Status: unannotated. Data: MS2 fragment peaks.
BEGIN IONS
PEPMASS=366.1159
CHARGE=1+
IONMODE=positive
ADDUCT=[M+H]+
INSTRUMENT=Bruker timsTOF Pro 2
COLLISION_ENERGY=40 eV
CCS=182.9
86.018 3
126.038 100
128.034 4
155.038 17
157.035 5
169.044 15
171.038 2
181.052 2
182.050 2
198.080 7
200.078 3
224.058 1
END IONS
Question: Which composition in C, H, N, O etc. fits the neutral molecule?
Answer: C16H20ClN5OS
Question: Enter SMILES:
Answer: c1(CNC(=O)N2CCN(c3ccc(Cl)cn3)CC2)nc(C)c(C)s1
